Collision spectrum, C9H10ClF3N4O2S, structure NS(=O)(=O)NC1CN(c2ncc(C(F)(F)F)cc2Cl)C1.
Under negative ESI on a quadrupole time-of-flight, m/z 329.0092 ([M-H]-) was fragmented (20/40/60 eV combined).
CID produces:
mz,intensity,formula
329.0105,100,C9H9ClF3N4O2S-
194.9949,61,C6H3ClF3N2-
236.0206,24,C8H6ClF3N3-
133.0070,23,C3H5N2O2S-
159.0175,11,C6H2F3N2-
94.9922,6,H3N2O2S-
265.0484,5,
174.9886,5,
112.0002,5,
CCS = 159.4
